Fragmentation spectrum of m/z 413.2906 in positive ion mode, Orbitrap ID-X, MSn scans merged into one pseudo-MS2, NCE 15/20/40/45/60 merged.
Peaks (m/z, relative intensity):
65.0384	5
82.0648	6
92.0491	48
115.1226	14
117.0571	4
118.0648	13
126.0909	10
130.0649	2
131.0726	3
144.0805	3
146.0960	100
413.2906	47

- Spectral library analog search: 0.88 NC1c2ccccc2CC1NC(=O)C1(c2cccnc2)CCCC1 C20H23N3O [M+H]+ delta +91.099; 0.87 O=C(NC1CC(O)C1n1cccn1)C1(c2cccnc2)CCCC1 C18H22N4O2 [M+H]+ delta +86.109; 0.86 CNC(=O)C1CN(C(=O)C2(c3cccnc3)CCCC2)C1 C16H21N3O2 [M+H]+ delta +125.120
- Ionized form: [M+H]+
- Determine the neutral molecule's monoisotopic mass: 412.2838
- Which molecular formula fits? C24H36N4O2
- What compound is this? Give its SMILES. CCN1CCN(C(=O)CC2CCN(C(=O)C3(c4cccnc4)CCCC3)CC2)CC1
